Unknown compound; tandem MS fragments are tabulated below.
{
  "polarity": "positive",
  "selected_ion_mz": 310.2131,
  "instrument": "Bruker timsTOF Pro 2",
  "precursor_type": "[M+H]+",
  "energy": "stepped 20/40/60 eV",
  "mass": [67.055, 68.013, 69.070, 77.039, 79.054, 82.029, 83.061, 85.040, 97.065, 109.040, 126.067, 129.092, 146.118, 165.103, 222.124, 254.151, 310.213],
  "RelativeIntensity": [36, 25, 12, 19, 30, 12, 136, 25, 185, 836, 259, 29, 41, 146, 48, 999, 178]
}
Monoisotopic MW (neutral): 309.2052
Any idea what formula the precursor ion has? C16H28N3O3+
Main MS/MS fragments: 254.151 C12H20N3O3+, 222.124 C11H16N3O2+, 165.103 C9H13N2O+, 146.118 C7H16NO2+, 126.067 C5H8N3O+, 109.040 C5H5N2O+, 97.065 C6H9O+, 83.061 C4H7N2+
m/z 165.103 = C9H13N2O+
Neutral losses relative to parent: C4H8 (butene) to 254.151
Elemental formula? C16H27N3O3
What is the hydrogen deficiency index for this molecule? 5
Functional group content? amide; methoxy; pyrazole
Suggested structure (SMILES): COCC1(NC(=O)c2cn(C(C)(C)C)nc2C)CCOCC1
